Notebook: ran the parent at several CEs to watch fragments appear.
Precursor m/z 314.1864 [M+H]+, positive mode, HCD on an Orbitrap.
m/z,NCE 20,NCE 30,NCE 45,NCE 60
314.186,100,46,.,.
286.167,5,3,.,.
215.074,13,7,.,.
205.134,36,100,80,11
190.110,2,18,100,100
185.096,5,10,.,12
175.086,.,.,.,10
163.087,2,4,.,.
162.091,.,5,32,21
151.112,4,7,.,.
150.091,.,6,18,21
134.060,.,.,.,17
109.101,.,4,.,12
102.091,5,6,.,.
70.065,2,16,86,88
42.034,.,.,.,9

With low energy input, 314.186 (C18H24N3O2+) is the prominent product ion; with high energy input, 190.110 (C11H14N2O+) is.
{"fragments": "205.134 C12H17N2O+; 190.110 C11H14N2O+; 162.091 C10H12NO+; 150.091 C9H12NO+; 134.060 C8H8NO+; 70.065 C4H8N+", "formula": "C18H23N3O2", "smiles": "COc1ccccc1N1CCN(Cc2cc(C3CC3)on2)CC1"}
